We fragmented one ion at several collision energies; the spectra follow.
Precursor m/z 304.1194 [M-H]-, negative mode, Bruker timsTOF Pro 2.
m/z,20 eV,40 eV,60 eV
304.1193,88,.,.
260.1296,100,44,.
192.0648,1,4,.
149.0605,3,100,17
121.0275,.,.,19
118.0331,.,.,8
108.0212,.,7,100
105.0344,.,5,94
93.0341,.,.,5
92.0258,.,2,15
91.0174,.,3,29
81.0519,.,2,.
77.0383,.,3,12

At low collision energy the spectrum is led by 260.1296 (C15H18NO3-); at high energy, 108.0212 (C6H4O2-) takes over.
Identify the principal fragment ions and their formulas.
260.1296 C15H18NO3-; 149.0605 C9H9O2-; 121.0275 C7H5O2-; 108.0212 C6H4O2-; 105.0344 C7H5O-; 92.0258 C6H4O-; 91.0174 C6H3O-; 77.0383 C6H5-
Neutral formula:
C16H19NO5
Identify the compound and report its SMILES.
O=C(O)C1CCCN(C(=O)c2ccc3c(c2)OCCCO3)C1
